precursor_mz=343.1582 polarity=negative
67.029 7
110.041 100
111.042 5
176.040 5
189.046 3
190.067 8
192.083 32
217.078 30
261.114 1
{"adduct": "[M-H]-", "formula": "C18H21FN4O2", "smiles": "CC1CC1C(=O)Nc1ccc(F)cc1C(=O)NCCCn1ccnc1", "instrument": "Bruker timsTOF Pro 2", "collision_energy": "40 eV", "ccs": "192.1"}
